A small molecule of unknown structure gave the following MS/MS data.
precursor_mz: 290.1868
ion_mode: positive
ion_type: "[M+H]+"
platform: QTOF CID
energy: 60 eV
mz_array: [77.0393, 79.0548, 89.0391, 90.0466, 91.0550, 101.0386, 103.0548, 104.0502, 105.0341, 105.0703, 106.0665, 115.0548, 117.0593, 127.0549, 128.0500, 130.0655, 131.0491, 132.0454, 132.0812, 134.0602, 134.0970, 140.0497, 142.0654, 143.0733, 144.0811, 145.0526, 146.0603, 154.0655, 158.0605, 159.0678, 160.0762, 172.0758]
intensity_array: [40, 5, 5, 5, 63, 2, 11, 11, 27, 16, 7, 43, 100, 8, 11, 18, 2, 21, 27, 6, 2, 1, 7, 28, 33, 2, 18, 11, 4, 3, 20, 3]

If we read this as [M+H]+, the neutral should be 290.1868 - 1.0073 = 289.1795 Da.
Mass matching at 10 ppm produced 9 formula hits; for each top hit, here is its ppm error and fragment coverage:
C9H23N9S -0.7 ppm, 23%
C16H23N3O2 +1.7 ppm, 79%
C13H24FN3O3 -2.2 ppm, 25%
C11H24ClN7 +4.7 ppm, 18%
C9H20FN9O +7.1 ppm, 64%
C16H23N3O2 is favoured by the fragmentation data (+1.7 ppm; RDBE 7).
Product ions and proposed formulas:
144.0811 C10H10N+, loss of C6H14N2O2
143.0733 C10H9N+, loss of C6H15N2O2
132.0812 C9H10N+, loss of C7H14N2O2
117.0593 C8H7N+, loss of C8H17N2O2
115.0548 C9H7+, loss of C7H17N3O2
105.0341 C7H5O+, loss of C9H19N3O; benzoyl
77.0393 C6H5+, loss of C10H19N3O2; phenyl
Verdict: NC1CCCN(C(=O)c2ccccc2N2CCOCC2)C1 (formula C16H23N3O2).
